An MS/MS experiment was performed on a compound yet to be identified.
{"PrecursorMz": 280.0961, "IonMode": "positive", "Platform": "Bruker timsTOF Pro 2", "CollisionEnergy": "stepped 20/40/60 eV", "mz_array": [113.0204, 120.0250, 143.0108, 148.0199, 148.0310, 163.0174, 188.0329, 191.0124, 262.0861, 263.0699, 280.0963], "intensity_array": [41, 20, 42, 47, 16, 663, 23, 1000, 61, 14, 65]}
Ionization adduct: [M+H]+
Which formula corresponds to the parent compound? C12H13F4NO2
Structure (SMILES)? CCC(CO)NC(=O)c1ccc(F)cc1C(F)(F)F
